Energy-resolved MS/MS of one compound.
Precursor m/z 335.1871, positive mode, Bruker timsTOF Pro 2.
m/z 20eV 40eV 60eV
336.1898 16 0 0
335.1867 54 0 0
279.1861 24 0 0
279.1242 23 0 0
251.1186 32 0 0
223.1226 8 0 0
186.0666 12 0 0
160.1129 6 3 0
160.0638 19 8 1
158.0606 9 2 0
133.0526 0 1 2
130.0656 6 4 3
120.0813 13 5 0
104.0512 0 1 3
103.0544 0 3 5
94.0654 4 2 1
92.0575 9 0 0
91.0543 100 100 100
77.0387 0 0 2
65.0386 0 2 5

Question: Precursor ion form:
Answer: [M+H]+
Question: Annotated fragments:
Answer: 279.1242 C16H15N4O+, 186.0666 C10H8N3O+, 91.0543 C7H7+
Question: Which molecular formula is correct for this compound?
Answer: C20H22N4O
Question: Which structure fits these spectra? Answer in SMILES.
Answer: CC(C)(C)c1ccc(NC(=O)c2cn(Cc3ccccc3)nn2)cc1
Question: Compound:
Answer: 1-benzyl-N-(4-tert-butylphenyl)-1H-1,2,3-triazole-4-carboxamide
